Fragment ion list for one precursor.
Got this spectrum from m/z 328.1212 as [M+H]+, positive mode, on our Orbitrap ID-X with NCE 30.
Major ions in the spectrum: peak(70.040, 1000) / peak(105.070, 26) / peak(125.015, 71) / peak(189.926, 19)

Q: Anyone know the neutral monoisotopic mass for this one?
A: 327.1138
Q: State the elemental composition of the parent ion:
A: C18H19ClN3O+
Q: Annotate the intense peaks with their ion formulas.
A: 125.015 C7H6Cl+; 70.040 C2H4N3+
Q: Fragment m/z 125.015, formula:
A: C7H6Cl+
Q: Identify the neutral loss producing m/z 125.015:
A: C11H13N3O
Q: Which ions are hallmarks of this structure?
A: 125.015 = chlorobenzyl
Q: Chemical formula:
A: C18H18ClN3O
Q: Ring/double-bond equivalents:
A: 11
Q: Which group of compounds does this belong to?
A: Linear 1,3-diarylpropanoids
Q: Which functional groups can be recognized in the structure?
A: alcohol; benzene ring; aryl chloride
Q: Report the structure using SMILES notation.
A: c1cc(Cl)ccc1CC(n1cncn1)C(C)(O)c1ccccc1
Q: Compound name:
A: Brassinazole
